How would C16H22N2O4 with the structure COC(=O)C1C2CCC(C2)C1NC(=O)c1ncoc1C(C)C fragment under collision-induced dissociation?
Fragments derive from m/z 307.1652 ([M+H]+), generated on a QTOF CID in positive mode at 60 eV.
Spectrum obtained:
- tall, over 30%: 93.0345 [C6H5O+], 121.0657 [C8H9O+], 138.0561 [C7H8NO2+]
- medium, 5 to 30%: 91.0554 [C7H7+], 77.0399 [C6H5+], 93.0710 [C7H9+], 82.0665 [C5H8N+]
- short, up to 5%: 110.0612 [C6H8NO+], 87.0455 [C4H7O2+], 65.0400 [C5H5+], 96.0093 [C4H2NO2+]
CCS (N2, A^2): 168.6
